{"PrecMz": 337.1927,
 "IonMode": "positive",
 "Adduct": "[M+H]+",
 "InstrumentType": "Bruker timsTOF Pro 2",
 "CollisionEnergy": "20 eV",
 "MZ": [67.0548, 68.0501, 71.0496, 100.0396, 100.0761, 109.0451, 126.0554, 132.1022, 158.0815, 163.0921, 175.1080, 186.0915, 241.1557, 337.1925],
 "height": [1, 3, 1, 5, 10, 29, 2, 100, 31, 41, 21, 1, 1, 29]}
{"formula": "C18H25FN2O3", "name": "(3R,4S)-N-[cyclobutyl(4-fluorophenyl)methyl]-3,4-dimethoxypyrrolidine-1-carboxamide", "smiles": "c1cc(C(NC(=O)N2CC(OC)C(OC)C2)C2CCC2)ccc1F"}
